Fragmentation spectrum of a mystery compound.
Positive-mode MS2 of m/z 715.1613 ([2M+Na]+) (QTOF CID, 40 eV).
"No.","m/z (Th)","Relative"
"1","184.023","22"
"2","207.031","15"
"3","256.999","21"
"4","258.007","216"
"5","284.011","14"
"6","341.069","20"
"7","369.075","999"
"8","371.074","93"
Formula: C14H14N6O3S. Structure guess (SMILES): CC(C)n1nnnc1SCc1nc(-c2ccc3c(c2)OCO3)no1.
